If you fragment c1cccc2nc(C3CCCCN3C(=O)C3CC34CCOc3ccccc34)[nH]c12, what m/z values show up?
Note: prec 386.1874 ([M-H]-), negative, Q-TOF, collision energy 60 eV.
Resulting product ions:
DOMINANT (above 30% of base peak): m/z 117.046 [C7H5N2-]; 200.120 [C12H14N3-]
INTERMEDIATE (5-30%): m/z 130.053 [C8H6N2-]; 131.061 [C8H7N2-]; 143.061 [C9H7N2-]; 159.081 [C11H11O-]; 183.093 [C12H11N2-]; 198.104 [C12H12N3-]
CCS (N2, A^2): 198.4
